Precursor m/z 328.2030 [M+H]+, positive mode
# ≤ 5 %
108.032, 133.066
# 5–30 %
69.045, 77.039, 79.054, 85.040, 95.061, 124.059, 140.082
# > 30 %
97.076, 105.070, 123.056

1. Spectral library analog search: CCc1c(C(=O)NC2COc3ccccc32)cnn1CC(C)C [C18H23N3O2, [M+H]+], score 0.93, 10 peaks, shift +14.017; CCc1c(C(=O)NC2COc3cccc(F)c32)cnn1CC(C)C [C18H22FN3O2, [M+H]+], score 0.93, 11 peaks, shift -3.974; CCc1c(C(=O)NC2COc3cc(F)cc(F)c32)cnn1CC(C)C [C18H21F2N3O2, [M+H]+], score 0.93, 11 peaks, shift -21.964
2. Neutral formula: C19H25N3O2
3. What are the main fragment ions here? 140.082 C6H10N3O+; 133.066 C9H9O+; 123.056 C6H7N2O+; 105.070 C8H9+; 97.076 C5H9N2+; 95.061 C5H7N2+; 79.054 C6H7+; 77.039 C6H5+
4. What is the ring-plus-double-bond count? 9
5. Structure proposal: CCc1c(C(=O)NC2COc3ccc(C)cc32)cnn1CC(C)C
6. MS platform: Bruker timsTOF Pro 2
7. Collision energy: 60 eV
8. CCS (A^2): 189.7
